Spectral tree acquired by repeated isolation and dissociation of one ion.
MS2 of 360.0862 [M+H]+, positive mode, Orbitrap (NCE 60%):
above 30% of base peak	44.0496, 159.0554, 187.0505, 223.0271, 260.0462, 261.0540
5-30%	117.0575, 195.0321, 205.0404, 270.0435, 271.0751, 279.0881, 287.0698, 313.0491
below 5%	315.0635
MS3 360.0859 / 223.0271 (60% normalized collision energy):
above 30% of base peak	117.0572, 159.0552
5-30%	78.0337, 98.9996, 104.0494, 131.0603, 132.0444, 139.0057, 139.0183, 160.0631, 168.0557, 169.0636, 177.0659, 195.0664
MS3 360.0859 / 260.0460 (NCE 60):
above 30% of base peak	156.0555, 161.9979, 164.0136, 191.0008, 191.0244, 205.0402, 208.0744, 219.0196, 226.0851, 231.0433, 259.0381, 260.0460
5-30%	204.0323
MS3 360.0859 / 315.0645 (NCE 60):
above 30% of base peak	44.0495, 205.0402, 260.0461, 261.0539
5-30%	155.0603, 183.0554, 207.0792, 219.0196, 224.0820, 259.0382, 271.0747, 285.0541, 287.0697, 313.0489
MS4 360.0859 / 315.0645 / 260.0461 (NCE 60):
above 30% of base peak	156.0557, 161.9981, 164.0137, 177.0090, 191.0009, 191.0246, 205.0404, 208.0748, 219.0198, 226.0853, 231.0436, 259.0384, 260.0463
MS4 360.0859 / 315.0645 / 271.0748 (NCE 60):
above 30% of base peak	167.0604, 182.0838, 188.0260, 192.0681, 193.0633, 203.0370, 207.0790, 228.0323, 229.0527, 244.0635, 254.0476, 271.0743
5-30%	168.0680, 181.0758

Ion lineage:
C16H15ClN5O3+, minus C6H7N3O gives C10H8ClN2O2+
C16H15ClN5O3+, minus CH9ClN2O gives C15H6N3O2+
C16H15ClN5O3+, minus CH3NO gives C15H12ClN4O2+, minus ClH6N gives C15H6N3O2+
C16H15ClN5O3+, minus CH3NO gives C15H12ClN4O2+, minus CO2 gives C14H12ClN4+
Molecular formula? C16H14ClN5O3. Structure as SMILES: NC(=O)c1ccc(NC(=O)c2ccc(Cl)c(N3CCNC3=O)c2)cn1. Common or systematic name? 5-[4-chloro-3-(2-oxoimidazolidin-1-yl)benzamido]pyridine-2-carboxamide.
